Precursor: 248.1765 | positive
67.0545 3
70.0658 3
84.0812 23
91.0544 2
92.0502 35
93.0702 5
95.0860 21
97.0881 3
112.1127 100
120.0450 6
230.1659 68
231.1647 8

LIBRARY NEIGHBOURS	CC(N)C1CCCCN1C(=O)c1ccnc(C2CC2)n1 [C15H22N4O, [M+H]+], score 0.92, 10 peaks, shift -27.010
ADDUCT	[M+H]+
FORMULA	C14H21N3O
FRAGMENTS	230.1659 C14H20N3+, 112.1127 C7H14N+, 95.0860 C7H11+, 92.0502 C6H6N+, 84.0812 C5H10N+
GROUPS	amide; primary amine; pyridine; piperidine
SMILES	Cc1cccc(C(=O)N2CCCCC2C(C)N)n1
NAME	1-[1-(6-methylpyridine-2-carbonyl)piperidin-2-yl]ethan-1-amine
INSTRUMENT	Bruker timsTOF Pro 2
COLLISION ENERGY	40 eV
CCS	160.8
